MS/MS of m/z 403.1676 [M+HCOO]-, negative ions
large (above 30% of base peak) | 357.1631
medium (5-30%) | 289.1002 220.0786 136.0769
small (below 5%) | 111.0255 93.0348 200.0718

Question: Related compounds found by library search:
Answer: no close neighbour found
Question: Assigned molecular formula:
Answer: C20H23FN2O3
Question: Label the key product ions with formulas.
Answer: 357.1631 C20H22FN2O3-, 289.1002 C15H14FN2O3-, 220.0786 C12H11FNO2-, 136.0769 C8H10NO-, 111.0255 C6H4FO-
Question: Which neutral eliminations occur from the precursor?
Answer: CH2O2 (formic acid from the adduct) to 357.1631
Question: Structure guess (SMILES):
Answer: O=C(NC1CC2(CCN(C(=O)c3cc(O)ccc3F)C2)C1)C1CC12CC2
Question: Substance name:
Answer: N-[6-(2-fluoro-5-hydroxybenzoyl)-6-azaspiro[3.4]octan-2-yl]spiro[2.2]pentane-1-carboxamide
Question: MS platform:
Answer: Bruker timsTOF Pro 2
Question: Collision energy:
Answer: 20/40/60 eV combined
Question: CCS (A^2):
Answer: 196.2
